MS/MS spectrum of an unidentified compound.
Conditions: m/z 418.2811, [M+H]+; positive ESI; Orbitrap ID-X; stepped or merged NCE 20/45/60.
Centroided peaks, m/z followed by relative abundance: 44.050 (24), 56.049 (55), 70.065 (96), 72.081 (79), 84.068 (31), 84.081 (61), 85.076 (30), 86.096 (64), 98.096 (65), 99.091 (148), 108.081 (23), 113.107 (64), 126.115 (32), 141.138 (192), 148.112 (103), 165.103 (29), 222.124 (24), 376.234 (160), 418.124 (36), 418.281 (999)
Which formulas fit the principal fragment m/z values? 376.234 C19H30N5O3+; 141.138 C8H17N2+; 99.091 C5H11N2+. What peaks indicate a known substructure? 84.081 = tetrahydropyridinium (piperidine type). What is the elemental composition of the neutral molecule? C22H35N5O3. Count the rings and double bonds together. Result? 8. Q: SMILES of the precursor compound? CC(C)N1CCN(CC#CCOC2CCN(c3cc(=O)n(C)c(=O)n3C)CC2)CC1.
